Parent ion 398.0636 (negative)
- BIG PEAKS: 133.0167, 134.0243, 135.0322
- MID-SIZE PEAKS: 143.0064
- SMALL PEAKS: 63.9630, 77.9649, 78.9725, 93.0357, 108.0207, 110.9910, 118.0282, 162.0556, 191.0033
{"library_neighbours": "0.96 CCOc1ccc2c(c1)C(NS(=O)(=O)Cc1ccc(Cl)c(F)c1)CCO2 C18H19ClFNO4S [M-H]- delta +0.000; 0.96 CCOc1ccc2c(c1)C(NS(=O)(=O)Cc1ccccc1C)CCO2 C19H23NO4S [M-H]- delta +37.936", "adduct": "[M-H]-", "neutral_mass": "399.0707", "formula": "C18H19ClFNO4S", "fragments": "143.0064 C7H5ClF-, 77.9649 NO2S-, 63.9630 O2S-", "smiles": "CCOc1ccc2c(c1)C(NS(=O)(=O)Cc1ccc(F)c(Cl)c1)CCO2", "instrument": "Bruker timsTOF Pro 2", "collision_energy": "60 eV", "ccs": "187.4"}
